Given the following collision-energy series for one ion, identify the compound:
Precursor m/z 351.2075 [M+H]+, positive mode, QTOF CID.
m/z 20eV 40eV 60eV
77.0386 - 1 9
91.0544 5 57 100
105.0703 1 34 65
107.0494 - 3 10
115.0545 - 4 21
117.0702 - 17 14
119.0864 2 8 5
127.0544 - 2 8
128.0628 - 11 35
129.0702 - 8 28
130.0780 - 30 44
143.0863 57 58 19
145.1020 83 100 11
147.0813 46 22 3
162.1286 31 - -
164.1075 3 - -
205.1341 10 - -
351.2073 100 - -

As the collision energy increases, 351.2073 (C22H27N2O2+) gives way to 91.0544 (C7H7+) as the dominant ion.
- Major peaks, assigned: 162.1286 C11H16N+, 147.0813 C10H11O+, 145.1020 C11H13+, 143.0863 C11H11+, 130.0780 C10H10+, 129.0702 C10H9+, 128.0628 C10H8+, 117.0702 C9H9+
- What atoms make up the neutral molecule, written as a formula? C22H26N2O2
- What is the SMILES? Cc1cccc(CC2CN(C(=O)NC(C)C3COc4ccccc43)C2)c1
- Compound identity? N-[1-(2,3-dihydro-1-benzofuran-3-yl)ethyl]-3-[(3-methylphenyl)methyl]azetidine-1-carboxamide
